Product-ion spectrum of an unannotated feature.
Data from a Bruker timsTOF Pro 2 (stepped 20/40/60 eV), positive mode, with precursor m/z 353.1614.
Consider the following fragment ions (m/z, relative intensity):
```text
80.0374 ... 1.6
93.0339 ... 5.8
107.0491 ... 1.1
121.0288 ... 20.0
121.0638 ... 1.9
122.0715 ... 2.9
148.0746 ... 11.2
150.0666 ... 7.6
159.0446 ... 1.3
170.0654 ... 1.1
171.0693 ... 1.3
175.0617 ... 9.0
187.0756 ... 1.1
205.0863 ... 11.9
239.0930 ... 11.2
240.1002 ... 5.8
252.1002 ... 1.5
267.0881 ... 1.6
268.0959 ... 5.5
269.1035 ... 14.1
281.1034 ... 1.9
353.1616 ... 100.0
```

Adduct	[M+H]+
Formula	C19H20N4O3
Smiles	Cc1nc2ccc(NC(=O)c3cccc(OCC4CCCO4)c3)cn2n1
